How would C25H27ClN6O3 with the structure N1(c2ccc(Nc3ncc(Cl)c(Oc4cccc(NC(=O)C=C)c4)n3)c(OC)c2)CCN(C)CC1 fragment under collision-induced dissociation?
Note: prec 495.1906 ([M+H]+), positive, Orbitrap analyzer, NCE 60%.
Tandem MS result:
42.0337 (13, C2H4N+), 55.0177 (39, C3H3O+), 56.0493 (21, C3H6N+), 58.0649 (100, C3H8N+), 70.0649 (99, C4H8N+), 71.0727 (32, C4H9N+), 72.0805 (24, C4H10N+), 97.0758 (14, C5H9N2+), 134.0600 (11, C8H8NO+), 136.0756 (18, C8H10NO+), 146.0600 (26, C9H8NO+), 148.0757 (21, C9H10NO+), 149.0835 (29), 162.0914 (21, C10H12NO+), 191.1181 (34, C11H15N2O+), 259.0391 (19), 261.0548 (14), 350.0815 (13), 352.0979 (13), 404.0929 (13)
